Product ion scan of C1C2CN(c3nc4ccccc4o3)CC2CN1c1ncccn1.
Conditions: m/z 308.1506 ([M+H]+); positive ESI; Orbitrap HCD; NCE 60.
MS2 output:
strong (>30%): 44.049 108.055 120.044 122.071 146.071 147.055
medium (5-30%): 96.055 160.087
